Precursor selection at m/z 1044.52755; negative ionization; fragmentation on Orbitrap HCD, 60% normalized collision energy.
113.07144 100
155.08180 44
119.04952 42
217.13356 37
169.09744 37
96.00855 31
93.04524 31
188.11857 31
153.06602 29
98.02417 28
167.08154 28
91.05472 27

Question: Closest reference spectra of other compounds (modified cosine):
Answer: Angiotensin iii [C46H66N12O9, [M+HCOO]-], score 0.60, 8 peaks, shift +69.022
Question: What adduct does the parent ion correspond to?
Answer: [M-H]-
Question: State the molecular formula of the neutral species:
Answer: C50H71N13O12
Question: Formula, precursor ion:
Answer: C50H70N13O12-
Question: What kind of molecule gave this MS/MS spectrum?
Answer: Organic acids and derivatives > Carboxylic acids and derivatives > Amino acids, peptides, and analogues
Question: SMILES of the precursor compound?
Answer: CCC(C)C(NC(=O)C(Cc1ccc(O)cc1)NC(=O)C(NC(=O)C(CCCN=C(N)N)NC(=O)C(N)CC(=O)O)C(C)C)C(=O)NC(Cc1cnc[nH]1)C(=O)N1CCCC1C(=O)NC(Cc1ccccc1)C(=O)O
Question: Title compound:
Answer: Angiotensin ii
